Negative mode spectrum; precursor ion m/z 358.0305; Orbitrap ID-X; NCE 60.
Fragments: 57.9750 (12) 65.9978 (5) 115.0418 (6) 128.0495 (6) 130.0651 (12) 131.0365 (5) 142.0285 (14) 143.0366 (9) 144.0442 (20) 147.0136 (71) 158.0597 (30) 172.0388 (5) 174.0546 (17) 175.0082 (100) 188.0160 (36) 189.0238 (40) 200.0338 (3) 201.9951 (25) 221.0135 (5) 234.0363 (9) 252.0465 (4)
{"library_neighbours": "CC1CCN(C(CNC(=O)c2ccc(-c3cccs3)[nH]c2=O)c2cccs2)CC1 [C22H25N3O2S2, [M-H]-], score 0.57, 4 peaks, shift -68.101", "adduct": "[M-H]-", "candidate_formulas": "C11H13F3NO7P (-1.1 ppm), C18H14ClNO3S (-1.4 ppm), C9H7F6N7S (-2.8 ppm); 64 CHNOPSFCl formulas within 5 ppm", "formula": "C18H14ClNO3S", "fragments": "201.9951 C10H4NO2S-; 174.0546 C10H8NO2-; 158.0597 C10H8NO-; 144.0442 C9H6NO-; 57.9750 CNS-", "smiles": "Clc1ccccc1CSC1=Nc2ccccc2C(=O)C1C(=O)OC", "name": "methyl 2-{[(2-chlorophenyl)methyl]sulfanyl}-4-oxo-1,4-dihydroquinoline-3-carboxylate"}
